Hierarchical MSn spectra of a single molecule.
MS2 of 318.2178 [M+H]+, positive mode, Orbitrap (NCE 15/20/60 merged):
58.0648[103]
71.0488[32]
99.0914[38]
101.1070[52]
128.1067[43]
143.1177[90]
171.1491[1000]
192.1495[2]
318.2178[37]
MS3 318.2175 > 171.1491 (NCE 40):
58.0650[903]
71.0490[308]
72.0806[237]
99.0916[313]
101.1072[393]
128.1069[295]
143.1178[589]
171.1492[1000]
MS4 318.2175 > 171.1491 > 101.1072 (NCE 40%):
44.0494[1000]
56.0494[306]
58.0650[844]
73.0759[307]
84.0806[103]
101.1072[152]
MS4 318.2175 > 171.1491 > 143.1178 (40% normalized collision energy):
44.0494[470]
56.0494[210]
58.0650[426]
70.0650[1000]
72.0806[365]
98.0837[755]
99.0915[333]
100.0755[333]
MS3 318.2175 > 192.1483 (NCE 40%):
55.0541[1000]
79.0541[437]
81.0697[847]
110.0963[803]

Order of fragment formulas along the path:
C18H28N3O2+ -(C9H9NO)-> C9H19N2O+ -(C4H6O)-> C5H13N2+
C18H28N3O2+ -(C9H9NO)-> C9H19N2O+ -(C2H4)-> C7H15N2O+
C18H28N3O2+ -(C7H10O2)-> C11H18N3+
1. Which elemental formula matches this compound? C18H27N3O2
2. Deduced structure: Cc1ccc(NC(=O)N2CCCN(C3CCOC3)CC2)cc1C
